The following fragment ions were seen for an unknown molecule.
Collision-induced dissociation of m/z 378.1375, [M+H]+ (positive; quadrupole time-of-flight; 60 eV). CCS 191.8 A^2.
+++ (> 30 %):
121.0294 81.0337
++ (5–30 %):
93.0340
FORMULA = C19H23NO5S
SMILES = CCCOc1ccc(C(=O)N(Cc2ccco2)C2CCS(=O)(=O)C2)cc1
NAME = N-(1,1-dioxo-1lambda6-thiolan-3-yl)-N-[(furan-2-yl)methyl]-4-propoxybenzamide
